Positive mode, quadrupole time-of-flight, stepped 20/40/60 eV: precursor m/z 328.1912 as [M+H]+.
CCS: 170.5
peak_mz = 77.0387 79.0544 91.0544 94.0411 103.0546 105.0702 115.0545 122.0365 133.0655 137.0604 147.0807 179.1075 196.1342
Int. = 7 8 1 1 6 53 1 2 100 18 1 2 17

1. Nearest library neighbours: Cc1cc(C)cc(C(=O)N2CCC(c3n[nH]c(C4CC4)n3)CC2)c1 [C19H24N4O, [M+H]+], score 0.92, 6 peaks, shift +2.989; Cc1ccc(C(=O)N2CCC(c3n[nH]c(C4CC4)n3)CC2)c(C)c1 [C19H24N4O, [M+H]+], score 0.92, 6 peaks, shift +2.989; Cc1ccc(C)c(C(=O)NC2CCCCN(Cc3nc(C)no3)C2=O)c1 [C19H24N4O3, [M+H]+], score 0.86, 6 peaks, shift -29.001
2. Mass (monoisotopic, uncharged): 327.1834
3. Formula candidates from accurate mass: C20H25NO3 (+1.5 ppm), C14H31Cl2N3O (-1.5 ppm), C14H26N5O2P (+4.6 ppm), C14H27F2NO5 (-5.5 ppm), C16H21N7O (+9.7 ppm); 28 CHNOPSFCl formulas within 10 ppm
4. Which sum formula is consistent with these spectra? C20H25NO3
5. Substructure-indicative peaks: 77.0387 = phenyl
6. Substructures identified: phenol; methoxy; secondary amine; benzene ring
7. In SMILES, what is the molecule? COc1ccc(CCC(C)NC2CCOc3ccccc32)cc1O
